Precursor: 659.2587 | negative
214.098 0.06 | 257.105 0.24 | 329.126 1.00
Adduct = [2M-H]-
Neutral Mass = 330.1328
Formula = C16H18N4O4
Fragments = 257.105 C13H13N4O2-; 214.098 C12H12N3O-
Smiles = Cc1nn(C)cc1C(=O)Nc1ccc(C(=O)NCCC(=O)O)cc1
Instrument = Bruker timsTOF Pro 2
Collision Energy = stepped 20/40/60 eV
Ccs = 249.5
